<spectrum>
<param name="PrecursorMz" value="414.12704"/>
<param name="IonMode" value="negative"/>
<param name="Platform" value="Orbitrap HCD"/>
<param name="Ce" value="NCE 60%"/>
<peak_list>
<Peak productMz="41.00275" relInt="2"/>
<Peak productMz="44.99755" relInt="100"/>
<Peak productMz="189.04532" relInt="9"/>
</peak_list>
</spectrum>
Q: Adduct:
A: [M+HCOO]-
Q: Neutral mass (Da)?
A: 369.1289
Q: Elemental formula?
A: C20H17F2N3O2
Q: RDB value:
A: 13
Q: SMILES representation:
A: c1cc(-c2ccc(OCCNC(=O)Cc3ccc(F)cc3)nn2)ccc1F
